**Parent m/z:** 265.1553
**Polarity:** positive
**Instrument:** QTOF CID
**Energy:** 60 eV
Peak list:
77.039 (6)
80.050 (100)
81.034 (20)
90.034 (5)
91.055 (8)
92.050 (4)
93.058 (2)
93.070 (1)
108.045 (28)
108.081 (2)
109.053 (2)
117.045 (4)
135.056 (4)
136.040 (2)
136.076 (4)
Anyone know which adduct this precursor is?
[M+H]+
Write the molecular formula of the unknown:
C14H20N2O3
Assigned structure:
C(O)C1CC(NC(=O)Cc2cccc(OCC)n2)C1
